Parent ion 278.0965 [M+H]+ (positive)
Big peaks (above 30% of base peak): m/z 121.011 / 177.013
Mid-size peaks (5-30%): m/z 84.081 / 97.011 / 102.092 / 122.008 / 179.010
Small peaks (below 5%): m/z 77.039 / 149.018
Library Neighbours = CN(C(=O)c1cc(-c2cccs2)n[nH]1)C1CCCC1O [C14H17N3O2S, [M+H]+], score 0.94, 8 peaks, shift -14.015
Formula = C13H15N3O2S
Fragments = 177.013 C8H5N2OS+, 149.018 C7H5N2S+, 102.092 C5H12NO+, 84.081 C5H10N+
Groups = amide; alcohol; pyrrolidine; thiophene; pyrazole
Smiles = O=C(c1cc(-c2cccs2)n[nH]1)N1CCCC1CO
Instrument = Bruker timsTOF Pro 2
Collision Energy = 40 eV
Ccs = 162.6
